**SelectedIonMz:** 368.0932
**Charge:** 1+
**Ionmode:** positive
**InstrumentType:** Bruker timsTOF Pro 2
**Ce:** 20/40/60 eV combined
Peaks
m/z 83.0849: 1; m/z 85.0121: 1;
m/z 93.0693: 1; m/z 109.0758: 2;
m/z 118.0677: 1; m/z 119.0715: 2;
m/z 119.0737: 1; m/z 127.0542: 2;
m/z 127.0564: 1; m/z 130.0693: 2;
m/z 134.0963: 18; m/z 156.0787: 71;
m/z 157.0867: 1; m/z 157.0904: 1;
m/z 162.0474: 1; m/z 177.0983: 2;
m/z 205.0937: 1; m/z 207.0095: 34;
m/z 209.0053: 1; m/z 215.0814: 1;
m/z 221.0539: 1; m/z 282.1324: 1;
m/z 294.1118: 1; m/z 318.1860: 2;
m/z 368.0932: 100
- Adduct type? [M+Na]+
- Formula: C18H19NO4S
- What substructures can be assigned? carboxylic acid, amide, benzene ring, thiophene
- State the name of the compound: 2-(N-methyl-1-{4H,6H,7H-thieno[3,2-c]pyran-2-yl}formamido)-3-phenylpropanoic acid
- Compound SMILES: CN(C(=O)c1cc2c(s1)CCOC2)C(Cc1ccccc1)C(=O)O
